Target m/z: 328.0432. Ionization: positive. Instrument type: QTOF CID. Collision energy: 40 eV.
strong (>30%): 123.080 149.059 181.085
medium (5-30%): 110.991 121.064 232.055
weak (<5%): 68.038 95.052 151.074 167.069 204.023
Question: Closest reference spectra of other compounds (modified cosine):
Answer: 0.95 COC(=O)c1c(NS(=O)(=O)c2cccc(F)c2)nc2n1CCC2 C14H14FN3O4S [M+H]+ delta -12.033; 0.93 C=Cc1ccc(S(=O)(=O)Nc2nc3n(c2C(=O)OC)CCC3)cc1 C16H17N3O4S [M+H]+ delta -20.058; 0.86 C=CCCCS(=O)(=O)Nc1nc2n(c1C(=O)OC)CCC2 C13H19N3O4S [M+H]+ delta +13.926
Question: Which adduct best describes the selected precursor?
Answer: [M+H]+
Question: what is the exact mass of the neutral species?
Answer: 327.0347
Question: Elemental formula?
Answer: C12H13N3O4S2
Question: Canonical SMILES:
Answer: COC(=O)c1c(NS(=O)(=O)c2cccs2)nc2n1CCC2
